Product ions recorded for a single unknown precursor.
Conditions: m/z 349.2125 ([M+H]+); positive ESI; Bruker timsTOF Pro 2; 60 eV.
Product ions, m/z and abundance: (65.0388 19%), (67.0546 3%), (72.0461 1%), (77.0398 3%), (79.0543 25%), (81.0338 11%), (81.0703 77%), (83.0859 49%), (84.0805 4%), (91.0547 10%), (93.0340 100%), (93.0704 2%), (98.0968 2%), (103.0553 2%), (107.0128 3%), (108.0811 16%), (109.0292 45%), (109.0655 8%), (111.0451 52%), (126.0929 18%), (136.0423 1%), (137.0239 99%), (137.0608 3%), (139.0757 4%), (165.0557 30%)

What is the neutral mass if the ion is [M+H]+? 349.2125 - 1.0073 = 348.2052 Da.
Exam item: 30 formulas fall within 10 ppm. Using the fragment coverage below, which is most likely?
C19H28N2O4 +0.9 ppm, 100%
C12H28N8O2S -1.1 ppm, 99%
C15H24N8O2 +8.6 ppm, 100%
Tie-break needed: C19H28N2O4 = C15H24N8O2 on fragment coverage. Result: C19H28N2O4 (+0.9 ppm, RDBE 7).
So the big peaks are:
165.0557 C9H9O3+, loss of C10H20N2O
93.0340 C6H5O+, loss of C13H24N2O3
83.0859 C6H11+, loss of C13H18N2O4
81.0703 C6H9+, loss of C13H20N2O4
79.0543 C6H7+, loss of C13H22N2O4
Explained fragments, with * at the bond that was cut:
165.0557 *Oc1ccc(C(*)=O)cc1OCC
83.0859 *C1CCC(*)CC1
81.0703 *C1CCC(*)CC1
79.0543 *C1CCC(*)CC1
The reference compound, CCCOc1ccc(C(=O)NC2CCC(C(N)=O)CC2)cc1OCC, has the formula C19H28N2O4.
